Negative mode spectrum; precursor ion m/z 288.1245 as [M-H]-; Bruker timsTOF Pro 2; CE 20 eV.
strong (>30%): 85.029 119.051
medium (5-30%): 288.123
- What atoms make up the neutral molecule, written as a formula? C16H19NO4
- Connectivity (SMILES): CC1CN(C(=O)C2(C(=O)O)CC2)CC(c2ccccc2)O1
